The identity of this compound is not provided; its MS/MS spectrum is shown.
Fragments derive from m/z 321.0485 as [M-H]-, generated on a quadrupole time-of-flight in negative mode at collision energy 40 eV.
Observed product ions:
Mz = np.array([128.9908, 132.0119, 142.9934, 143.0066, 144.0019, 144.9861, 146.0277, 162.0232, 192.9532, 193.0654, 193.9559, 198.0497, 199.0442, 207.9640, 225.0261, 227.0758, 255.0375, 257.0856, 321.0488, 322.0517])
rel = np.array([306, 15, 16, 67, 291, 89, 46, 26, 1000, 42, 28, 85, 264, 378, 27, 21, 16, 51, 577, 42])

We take [M-H]-, so the intact neutral weighs 321.0485 + 1.0073 = 322.0558 Da.
Accurate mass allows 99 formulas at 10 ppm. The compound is C12H16ClFN2O3S (+1.1 ppm, 5 rings plus double bonds).
Assign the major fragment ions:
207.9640 C6H4ClFNO2S-, loss of C6H11NO
193.0654 C6H13N2O3S-, loss of C6H2ClF
192.9532 C6H3ClFO2S-, loss of C6H12N2O
146.0277 C5H8NO2S-, loss of C7H7ClFNO
128.9908 C6H3ClF-, loss of C6H12N2O3S
Substructure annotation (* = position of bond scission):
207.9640 *NS(=O)(=O)c1cc(F)cc(Cl)c1
193.0654 *S(=O)(=O)NC1(CN)CCOCC1
192.9532 *S(=O)(=O)c1cc(F)cc(Cl)c1
128.9908 *c1cc(F)cc(Cl)c1
Candidate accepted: NCC1(NS(=O)(=O)c2cc(F)cc(Cl)c2)CCOCC1, C12H16ClFN2O3S.
